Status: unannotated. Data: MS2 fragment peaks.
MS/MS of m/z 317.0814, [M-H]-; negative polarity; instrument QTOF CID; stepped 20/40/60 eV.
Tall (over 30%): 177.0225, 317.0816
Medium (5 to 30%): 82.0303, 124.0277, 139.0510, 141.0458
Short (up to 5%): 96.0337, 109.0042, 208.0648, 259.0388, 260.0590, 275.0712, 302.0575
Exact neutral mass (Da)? 318.0884
What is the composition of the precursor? C15H14ClN4O2-
What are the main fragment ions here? 177.0225 C9H6ClN2-; 141.0458 C9H5N2-; 139.0510 C6H7N2O2-; 82.0303 C4H4NO-
Give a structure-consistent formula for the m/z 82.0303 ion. C4H4NO-
Determine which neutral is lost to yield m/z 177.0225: C6H8N2O2
Provide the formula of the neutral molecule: C15H15ClN4O2
RDB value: 10
Functional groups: amide; benzene ring; imidazole; aryl chloride
Tentative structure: Cc1nc(C(=O)N(C)C(C)c2nc3cc(Cl)ccc3[nH]2)co1
Annotated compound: N-[1-(5-chloro-1H-1,3-benzodiazol-2-yl)ethyl]-N,2-dimethyl-1,3-oxazole-4-carboxamide
